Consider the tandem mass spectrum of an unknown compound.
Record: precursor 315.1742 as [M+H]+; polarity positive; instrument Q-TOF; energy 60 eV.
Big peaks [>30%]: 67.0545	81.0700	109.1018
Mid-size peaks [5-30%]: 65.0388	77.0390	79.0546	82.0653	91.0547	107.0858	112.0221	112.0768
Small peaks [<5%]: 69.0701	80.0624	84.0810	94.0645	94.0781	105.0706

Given [M+H]+, one obtains M = 315.1742 - 1.0073 = 314.1669 Da.
Note: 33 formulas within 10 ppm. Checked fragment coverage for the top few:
C13H20F2N6O +0.8 ppm, 98%
C15H26N2O3S +1.6 ppm, 100%
C13H23FN6S -6.3 ppm, 98%
C15H23FN2O4 +8.7 ppm, 98%
In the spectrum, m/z 112.0221 is attributed to C5H6NS+ from C15H26N2O3S, which C13H20F2N6O cannot reproduce.
Given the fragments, C15H26N2O3S is the most plausible formula (+1.6 ppm; RDBE 4).
Formulas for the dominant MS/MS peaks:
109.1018 C8H13+, loss of C7H14N2O3S
82.0653 C5H8N+, loss of C10H19NO3S
81.0700 C6H9+, loss of C9H18N2O3S
79.0546 C6H7+, loss of C9H20N2O3S
67.0545 C5H7+, loss of C10H20N2O3S
Interpreted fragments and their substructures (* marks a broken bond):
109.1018 *CC12CCC(CC1)C2
82.0653 *C1CCN(*)CC1
It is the C15H26N2O3S compound drawn as C1CC2(CS(=O)(=O)N3CCC(C(=O)NC)CC3)CCC1C2.
